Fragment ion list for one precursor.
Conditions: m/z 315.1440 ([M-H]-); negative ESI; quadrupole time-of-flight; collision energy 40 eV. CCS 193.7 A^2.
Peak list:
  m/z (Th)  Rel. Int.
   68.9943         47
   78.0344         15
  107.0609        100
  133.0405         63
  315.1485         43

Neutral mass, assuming [M-H]-: 315.1440 + 1.0073 = 316.1513 Da.
Considering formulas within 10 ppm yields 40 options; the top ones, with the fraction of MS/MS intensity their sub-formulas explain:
C14H19F3N4O +0.6 ppm, 100%
C12H16N10O +1.3 ppm, 79%
C12H24N6S2 +2.8 ppm, 79%
C7H16F4N10 +5.4 ppm, 100%
Explained-intensity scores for C14H19F3N4O and C7H16F4N10 are indistinguishable; the molecular formula is C14H19F3N4O (+0.6 ppm, RDBE 6).
Identify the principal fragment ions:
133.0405 C7H5N2O-, loss of C7H13F3N2
107.0609 C6H7N2-, loss of C8H11F3N2O
78.0344 C5H4N-, loss of C9H14F3N3O
68.9943 CF3-, loss of C13H18N4O
Which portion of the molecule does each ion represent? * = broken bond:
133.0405 *C(=O)Nc1ccnc(C)c1
107.0609 *Nc1ccnc(C)c1
78.0344 *c1ccnc(*)c1
68.9943 *C(F)(F)F
This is N-(2-methylpyridin-4-yl)-4-(2,2,2-trifluoroethyl)-1,4-diazepane-1-carboxamide (C14H19F3N4O): Cc1cc(NC(=O)N2CCCN(CC(F)(F)F)CC2)ccn1
Isomers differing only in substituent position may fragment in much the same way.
